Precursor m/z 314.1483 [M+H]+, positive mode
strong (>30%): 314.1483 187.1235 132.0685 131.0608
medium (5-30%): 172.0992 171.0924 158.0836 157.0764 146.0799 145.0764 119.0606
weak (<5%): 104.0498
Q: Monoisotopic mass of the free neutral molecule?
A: 313.1402
Q: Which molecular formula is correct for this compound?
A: C15H18F3N3O
Q: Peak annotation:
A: 187.1235 C12H15N2+, 172.0992 C11H12N2+, 158.0836 C10H10N2+, 157.0764 C10H9N2+, 132.0685 C8H8N2+, 131.0608 C8H7N2+, 119.0606 C7H7N2+
Q: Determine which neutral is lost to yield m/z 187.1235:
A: C3H4F3NO
Q: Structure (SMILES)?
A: CCC(C)C(NC(=O)CC(F)(F)F)c1nc2ccccc2[nH]1
Q: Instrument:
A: Bruker timsTOF Pro 2
Q: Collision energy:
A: 20/40/60 eV combined
Q: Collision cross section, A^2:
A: 169.5
